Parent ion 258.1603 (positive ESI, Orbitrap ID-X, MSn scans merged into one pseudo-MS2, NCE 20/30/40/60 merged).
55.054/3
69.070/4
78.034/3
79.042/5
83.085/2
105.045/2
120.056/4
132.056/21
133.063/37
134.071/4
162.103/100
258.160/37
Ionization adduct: [M+H]+. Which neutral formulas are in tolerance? C7H21ClFN7 (-0.3 ppm), C15H19N3O (+0.8 ppm), C12H20FN3O2 (-3.6 ppm). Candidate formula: C15H19N3O. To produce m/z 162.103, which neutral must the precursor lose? C6H8O. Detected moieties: amide, pyridine, pyrrolidine. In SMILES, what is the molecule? C(C)(C(=O)N1c2ccncc2N2CCC1C2)C1CC1. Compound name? 2-cyclopropyl-1-{1,4,8-triazatricyclo[7.2.1.0,2,7]dodeca-2,4,6-trien-8-yl}propan-1-one.
